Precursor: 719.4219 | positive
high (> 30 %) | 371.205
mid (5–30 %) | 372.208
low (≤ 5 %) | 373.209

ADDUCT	[2M+Na]+
NEUTRAL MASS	348.2161
FORMULA	C18H28N4O3
RDBE	7
INSTRUMENT	Bruker timsTOF Pro 2
COLLISION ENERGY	stepped 20/40/60 eV
CCS	278.4
